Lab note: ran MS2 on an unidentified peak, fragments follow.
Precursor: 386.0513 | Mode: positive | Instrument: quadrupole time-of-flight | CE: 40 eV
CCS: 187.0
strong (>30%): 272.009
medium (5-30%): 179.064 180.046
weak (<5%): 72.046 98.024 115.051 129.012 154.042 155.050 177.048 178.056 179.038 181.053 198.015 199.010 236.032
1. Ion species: [M+H]+
2. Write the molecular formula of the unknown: C14H16ClN5O2S2
3. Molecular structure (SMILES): Cc1cc(C)c(Nc2nnc(SCCC(=O)NC(N)=O)s2)c(Cl)c1
